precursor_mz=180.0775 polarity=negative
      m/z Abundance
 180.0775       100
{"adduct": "[M-H]-", "formula": "C8H11N3O2", "rdbe": "5", "instrument": "Orbitrap ID-X", "collision_energy": "NCE 20%"}
